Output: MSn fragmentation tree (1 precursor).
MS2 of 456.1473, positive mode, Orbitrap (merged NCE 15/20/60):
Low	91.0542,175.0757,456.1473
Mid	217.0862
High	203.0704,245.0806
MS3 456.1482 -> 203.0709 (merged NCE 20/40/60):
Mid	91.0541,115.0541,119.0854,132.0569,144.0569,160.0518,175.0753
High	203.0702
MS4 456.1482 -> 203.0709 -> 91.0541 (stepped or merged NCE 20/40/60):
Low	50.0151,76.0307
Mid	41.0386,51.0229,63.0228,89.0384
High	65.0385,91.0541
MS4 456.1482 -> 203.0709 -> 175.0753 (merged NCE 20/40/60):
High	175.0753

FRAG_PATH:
C24H26NO6S+ -(C12H15NO3S)-> C12H11O3+ -(C5H4O3)-> C7H7+
C24H26NO6S+ -(C12H15NO3S)-> C12H11O3+ -(CO)-> C11H11O2+
Q: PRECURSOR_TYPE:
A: [M+H]+
Q: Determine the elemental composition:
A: C24H25NO6S
Q: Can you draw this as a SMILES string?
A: Cc1c(CCC(=O)NC(CSCc2ccccc2)C(=O)O)c(=O)oc2c(C)c(O)ccc12
Q: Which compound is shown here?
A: EiM07-29140
